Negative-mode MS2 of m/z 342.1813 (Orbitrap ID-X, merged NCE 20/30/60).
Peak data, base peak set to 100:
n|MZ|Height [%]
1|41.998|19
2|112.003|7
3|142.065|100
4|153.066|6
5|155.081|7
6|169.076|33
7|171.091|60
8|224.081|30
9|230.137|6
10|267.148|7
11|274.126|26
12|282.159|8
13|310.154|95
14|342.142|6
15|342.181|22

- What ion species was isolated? [M-H]-
- Best-fit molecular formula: C19H25N3O3
- Best-matching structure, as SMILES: c1ccc2c3c([nH]c2c1)CN(C(=O)NC(CC(C)C)C(=O)OC)CC3
